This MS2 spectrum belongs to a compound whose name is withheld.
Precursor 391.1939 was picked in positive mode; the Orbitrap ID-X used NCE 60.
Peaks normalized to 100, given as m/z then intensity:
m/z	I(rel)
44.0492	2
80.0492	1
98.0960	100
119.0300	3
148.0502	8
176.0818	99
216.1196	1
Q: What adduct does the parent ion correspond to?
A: [M+H]+
Q: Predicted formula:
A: C20H24F2N4O2
Q: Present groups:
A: amide, piperidine, imidazole
Q: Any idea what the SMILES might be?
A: O=C(C1CC(F)(F)C1)N1CCC(COc2ccc3nc(C4CC4)cn3n2)CC1
